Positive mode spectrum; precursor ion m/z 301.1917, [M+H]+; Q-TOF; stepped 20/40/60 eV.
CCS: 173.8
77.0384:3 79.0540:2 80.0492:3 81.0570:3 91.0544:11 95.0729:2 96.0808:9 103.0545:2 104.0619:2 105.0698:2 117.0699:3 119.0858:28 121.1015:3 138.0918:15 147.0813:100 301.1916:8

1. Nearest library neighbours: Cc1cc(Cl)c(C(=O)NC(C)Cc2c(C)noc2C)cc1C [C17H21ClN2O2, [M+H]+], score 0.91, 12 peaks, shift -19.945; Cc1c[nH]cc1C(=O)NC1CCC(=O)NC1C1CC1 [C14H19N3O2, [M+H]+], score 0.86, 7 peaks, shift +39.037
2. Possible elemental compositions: C18H24N2O2 (+2.2 ppm), C13H25ClN6 (+5.0 ppm), C12H26F2N2O4 (-5.5 ppm), C11H21FN8O (+7.3 ppm), C13H22F2N6 (-9.9 ppm); 17 CHNOPSFCl formulas within 10 ppm
3. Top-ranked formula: C18H24N2O2
4. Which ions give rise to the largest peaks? 147.0813 C10H11O+; 138.0918 C8H12NO+; 119.0858 C9H11+; 96.0808 C6H10N+; 81.0570 C5H7N+
5. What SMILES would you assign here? Cc1cc(C)c(C(=O)NC(C)Cc2c(C)noc2C)c(C)c1
